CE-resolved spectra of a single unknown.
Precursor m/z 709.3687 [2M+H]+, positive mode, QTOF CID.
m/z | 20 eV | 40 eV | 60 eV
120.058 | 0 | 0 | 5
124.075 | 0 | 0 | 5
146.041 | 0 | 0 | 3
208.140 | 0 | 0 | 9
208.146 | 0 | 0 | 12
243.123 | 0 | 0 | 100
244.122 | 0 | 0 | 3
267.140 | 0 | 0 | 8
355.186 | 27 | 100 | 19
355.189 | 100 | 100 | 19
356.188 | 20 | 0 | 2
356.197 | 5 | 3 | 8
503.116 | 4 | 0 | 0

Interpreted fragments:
243.123 C13H15N4O+, 208.146 C11H18N3O+
State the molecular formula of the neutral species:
C18H22N6O2
Give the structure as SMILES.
o1nc(C2CCCCCN2C(=O)c2nccn3ccnc23)nc1C(C)C
